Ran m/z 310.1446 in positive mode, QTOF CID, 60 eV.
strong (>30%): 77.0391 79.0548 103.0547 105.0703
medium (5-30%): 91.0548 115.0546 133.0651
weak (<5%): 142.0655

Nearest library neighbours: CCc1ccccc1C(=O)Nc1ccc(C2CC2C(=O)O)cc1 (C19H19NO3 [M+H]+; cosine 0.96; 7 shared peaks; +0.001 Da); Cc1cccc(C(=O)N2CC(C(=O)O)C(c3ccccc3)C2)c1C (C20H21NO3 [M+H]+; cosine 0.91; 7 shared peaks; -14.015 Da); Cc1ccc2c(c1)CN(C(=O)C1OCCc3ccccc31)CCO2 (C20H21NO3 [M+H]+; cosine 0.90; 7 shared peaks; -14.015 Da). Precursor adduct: [M+H]+. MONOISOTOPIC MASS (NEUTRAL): 309.1365. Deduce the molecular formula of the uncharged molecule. C19H19NO3. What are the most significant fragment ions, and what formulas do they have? 105.0703 C8H9+; 79.0548 C6H7+; 77.0391 C6H5+. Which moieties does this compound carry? carboxylic acid; amide; benzene ring. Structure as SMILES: CCc1ccccc1C(=O)N1CCc2cccc(C(=O)O)c2C1. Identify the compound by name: 2-(2-ethylbenzoyl)-1,2,3,4-tetrahydroisoquinoline-8-carboxylic acid.
